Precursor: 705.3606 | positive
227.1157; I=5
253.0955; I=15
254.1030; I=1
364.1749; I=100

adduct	[2M+Na]+
formula	C18H23N5O2
fragments	364.1749 C18H23N5NaO2+, 253.0955 C13H14N2NaO2+, 227.1157 C12H16N2NaO+
groups	lactam; urea; benzene ring; pyrazole
smiles	Cc1cc(NC(=O)NC(CN2CCCC2=O)c2ccccc2)n(C)n1
instrument	Bruker timsTOF Pro 2
collision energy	40 eV
ccs	272.2
